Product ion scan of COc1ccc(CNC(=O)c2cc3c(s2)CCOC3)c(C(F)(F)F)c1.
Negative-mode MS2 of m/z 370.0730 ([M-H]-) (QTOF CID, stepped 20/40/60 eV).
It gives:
139.023; 100 | 370.073; 90 | 109.012; 76 | 230.044; 45 | 186.017; 10 | 215.021; 8 |
160.015; 4 | 187.025; 3 | 210.036; 2
Collision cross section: 190.1
